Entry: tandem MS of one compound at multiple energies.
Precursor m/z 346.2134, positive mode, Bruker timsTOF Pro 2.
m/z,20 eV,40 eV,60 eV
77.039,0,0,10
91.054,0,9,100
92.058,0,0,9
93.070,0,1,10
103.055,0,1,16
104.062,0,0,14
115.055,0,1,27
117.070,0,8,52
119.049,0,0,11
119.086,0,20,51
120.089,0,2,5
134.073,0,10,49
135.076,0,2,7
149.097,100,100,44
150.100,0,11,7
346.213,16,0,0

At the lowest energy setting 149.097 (C10H13O+) is the base peak; at the highest, 91.054 (C7H7+) is.
{"adduct": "[M+H]+", "formula": "C19H27N3O3", "smiles": "CCc1cc(OC)ccc1CN1CC(N2CC(C(=O)NC)CC2=O)C1", "name": "1-{1-[(2-ethyl-4-methoxyphenyl)methyl]azetidin-3-yl}-N-methyl-5-oxopyrrolidine-3-carboxamide"}
